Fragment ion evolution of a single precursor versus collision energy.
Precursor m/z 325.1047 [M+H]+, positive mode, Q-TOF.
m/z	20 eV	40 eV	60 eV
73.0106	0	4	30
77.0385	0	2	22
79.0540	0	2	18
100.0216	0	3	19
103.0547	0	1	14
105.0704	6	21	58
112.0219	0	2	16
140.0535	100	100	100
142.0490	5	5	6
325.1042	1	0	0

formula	C15H20N2O2S2
smiles	n1c(C)csc1C(C)(C)NS(=O)(=O)Cc1cccc(C)c1
